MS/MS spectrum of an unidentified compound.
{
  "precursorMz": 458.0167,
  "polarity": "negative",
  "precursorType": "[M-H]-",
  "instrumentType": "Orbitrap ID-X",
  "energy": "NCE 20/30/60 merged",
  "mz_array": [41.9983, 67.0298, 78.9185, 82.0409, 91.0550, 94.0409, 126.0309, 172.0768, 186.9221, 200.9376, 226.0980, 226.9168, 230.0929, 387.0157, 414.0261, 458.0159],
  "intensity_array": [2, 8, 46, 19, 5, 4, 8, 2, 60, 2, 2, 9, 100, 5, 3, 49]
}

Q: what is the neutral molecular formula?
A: C20H18BrN3O3S
Q: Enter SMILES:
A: O=C(CSc1ccc(Br)cc1)Nc1cn(CCc2ccccc2)nc1C(=O)O
